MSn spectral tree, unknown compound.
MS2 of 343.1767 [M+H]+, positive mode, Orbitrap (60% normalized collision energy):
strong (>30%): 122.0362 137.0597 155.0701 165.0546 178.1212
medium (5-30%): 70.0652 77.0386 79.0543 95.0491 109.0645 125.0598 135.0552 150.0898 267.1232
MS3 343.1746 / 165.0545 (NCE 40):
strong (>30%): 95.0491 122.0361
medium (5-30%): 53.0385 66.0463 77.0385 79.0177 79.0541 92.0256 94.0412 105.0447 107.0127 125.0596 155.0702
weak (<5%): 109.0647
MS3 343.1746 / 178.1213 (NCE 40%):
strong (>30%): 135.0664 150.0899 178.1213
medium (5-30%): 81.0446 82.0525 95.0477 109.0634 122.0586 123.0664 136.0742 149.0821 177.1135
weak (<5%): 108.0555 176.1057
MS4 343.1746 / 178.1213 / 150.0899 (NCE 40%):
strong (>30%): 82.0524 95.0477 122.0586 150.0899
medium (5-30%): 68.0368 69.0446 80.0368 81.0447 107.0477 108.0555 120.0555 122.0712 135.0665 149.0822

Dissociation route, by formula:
C18H23N4O3+, minus C9H14N4 gives C9H9O3+
C18H23N4O3+, minus C9H9O3 gives C9H14N4+, minus C2H4 gives C7H10N4+
Formula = C18H22N4O3
Smiles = COc1cc(OC)cc(C(=O)NCc2ccnc(N3CCCC3)n2)c1
